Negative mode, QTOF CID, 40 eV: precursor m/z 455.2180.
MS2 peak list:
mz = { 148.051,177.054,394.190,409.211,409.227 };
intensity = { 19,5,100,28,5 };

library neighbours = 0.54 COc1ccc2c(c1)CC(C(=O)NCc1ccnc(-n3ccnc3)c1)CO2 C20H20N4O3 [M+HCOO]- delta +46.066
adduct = [M+HCOO]-
formula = C24H30N2O4
fragments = 409.211 C24H29N2O4-; 394.190 C23H26N2O4-; 177.054 C10H9O3-; 148.051 C9H8O2-
smiles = COc1ccc2c(c1)CC(C(=O)NCc1ccccc1CN1CCC(O)CC1)CO2
